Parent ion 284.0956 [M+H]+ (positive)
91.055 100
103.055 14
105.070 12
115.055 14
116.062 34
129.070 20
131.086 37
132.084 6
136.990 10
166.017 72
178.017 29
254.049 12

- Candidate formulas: C10H18FNO5S (-2.3 ppm), C16H14ClN3 (+2.5 ppm), C11H14FN5OS (-7.0 ppm), C9H17NO9 (-7.1 ppm), C12H20Cl2FNO (-8.0 ppm); 26 CHNOPSFCl formulas within 10 ppm
- Assigned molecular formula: C16H14ClN3
- Product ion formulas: 166.017 C7H5ClN3+; 131.086 C10H11+; 91.055 C7H7+
- Hallmark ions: 91.055 = benzyl/tropylium
- Proposed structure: CC1c2ccccc2CCN1c1ncc(C#N)cc1Cl
- Instrument: Bruker timsTOF Pro 2
- Energy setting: 40 eV
- CCS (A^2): 165.9
